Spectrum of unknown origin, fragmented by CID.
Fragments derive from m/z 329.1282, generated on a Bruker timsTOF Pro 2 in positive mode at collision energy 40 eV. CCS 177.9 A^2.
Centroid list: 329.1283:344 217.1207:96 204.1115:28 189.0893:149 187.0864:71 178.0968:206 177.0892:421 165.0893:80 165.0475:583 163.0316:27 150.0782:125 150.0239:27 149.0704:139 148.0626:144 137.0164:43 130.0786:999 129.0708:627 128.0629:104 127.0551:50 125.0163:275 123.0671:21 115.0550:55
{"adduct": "[M+H]+", "formula": "C16H17ClN6", "smiles": "Cn1ncc2c(N3CCCC3c3ccc(Cl)cc3)nc(N)nc21"}
